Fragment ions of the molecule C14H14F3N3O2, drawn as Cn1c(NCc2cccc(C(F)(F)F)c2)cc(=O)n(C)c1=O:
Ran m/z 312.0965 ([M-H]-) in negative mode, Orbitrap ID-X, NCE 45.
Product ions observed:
strong (>30%): 52.0187 198.0524
medium (5-30%): 125.0711 145.0261 171.0418 213.0268 228.0630 312.0954
weak (<5%): 41.9980 255.0742 272.0830 292.0880
